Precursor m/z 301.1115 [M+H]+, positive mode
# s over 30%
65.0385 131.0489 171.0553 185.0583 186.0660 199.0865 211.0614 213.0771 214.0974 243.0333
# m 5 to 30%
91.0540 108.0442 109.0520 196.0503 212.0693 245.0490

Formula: C15H16N4OS
Smiles: CCOc1ccc(-c2ccc3nnc(SCC)n3n2)cc1
Instrument: Orbitrap ID-X
Collision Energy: NCE 60
